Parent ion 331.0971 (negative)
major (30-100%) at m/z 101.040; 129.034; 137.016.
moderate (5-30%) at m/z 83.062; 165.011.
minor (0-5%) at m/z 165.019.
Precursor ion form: [M-H]-. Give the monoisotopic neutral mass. 332.1040. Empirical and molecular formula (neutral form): C16H17ClN4O2. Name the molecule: 5-chloro-3-methyl-N-{[4-(propan-2-yl)-4H-1,2,4-triazol-3-yl]methyl}-1-benzofuran-2-carboxamide. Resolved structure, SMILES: Cc1c(C(=O)NCc2nncn2C(C)C)oc2ccc(Cl)cc12. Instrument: Bruker timsTOF Pro 2. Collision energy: 60 eV. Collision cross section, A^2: 181.9.
